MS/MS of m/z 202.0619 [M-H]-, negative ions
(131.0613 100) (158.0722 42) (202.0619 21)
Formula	C10H9N3O2
Precursor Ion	C10H8N3O2-
Fragments	158.0722 C9H8N3-
Smiles	Cn1cc(-c2ncccc2C(=O)O)cn1
Instrument	Orbitrap ID-X
Collision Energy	15% (normalized)
